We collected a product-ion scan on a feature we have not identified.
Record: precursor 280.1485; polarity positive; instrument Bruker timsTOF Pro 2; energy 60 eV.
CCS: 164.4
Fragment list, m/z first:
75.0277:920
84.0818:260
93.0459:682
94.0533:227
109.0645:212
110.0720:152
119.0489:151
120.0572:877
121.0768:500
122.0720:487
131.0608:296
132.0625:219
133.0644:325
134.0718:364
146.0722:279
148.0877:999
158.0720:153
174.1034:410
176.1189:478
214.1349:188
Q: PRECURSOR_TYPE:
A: [M+H]+
Q: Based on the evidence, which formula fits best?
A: C14H21N3OS
Q: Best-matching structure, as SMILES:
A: CSC(C)C(=O)Nc1cccnc1N1CCCCC1
